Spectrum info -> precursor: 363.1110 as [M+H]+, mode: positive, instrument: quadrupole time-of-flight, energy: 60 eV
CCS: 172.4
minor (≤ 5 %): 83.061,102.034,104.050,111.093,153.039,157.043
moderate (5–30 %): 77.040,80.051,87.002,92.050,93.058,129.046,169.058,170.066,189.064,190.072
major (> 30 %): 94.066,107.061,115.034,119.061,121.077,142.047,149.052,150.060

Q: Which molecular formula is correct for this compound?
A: C14H17F3N4O2S
Q: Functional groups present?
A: aniline nitrogen, sulfonamide, benzene ring, imidazole, trifluoromethyl
Q: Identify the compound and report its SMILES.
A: CCn1cc(S(=O)(=O)Nc2ccccc2NCC(F)(F)F)nc1C
